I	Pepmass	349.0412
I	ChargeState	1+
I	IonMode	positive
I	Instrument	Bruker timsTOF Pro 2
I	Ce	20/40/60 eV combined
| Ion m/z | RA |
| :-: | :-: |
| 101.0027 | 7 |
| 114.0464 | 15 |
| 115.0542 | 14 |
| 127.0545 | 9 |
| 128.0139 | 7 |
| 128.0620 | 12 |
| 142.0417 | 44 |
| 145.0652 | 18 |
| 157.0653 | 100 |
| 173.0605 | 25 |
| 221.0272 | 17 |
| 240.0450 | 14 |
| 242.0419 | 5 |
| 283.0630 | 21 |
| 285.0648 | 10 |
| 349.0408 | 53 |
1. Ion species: [M+H]+
2. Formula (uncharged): C16H13ClN2O3S
3. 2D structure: c12ccc(S(=O)(=O)Nc3ccc(Cl)cn3)cc1ccc(OC)c2
4. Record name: N-(5-chloropyridin-2-yl)-6-methoxynaphthalene-2-sulfonamide
